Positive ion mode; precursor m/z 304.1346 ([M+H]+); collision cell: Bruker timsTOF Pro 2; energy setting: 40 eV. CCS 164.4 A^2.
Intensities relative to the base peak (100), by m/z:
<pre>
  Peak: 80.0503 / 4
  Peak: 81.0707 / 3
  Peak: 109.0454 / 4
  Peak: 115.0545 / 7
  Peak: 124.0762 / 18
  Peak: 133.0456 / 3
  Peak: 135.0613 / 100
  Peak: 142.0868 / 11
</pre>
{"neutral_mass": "303.1271", "precursor_ion": "C17H19FNO3+", "formula": "C17H18FNO3", "rdbe": "9", "smiles": "O=C(O)C1CC2CCC1N2C(=O)C1CCc2cc(F)ccc21", "name": "7-(5-fluoro-2,3-dihydro-1H-indene-1-carbonyl)-7-azabicyclo[2.2.1]heptane-2-carboxylic acid"}
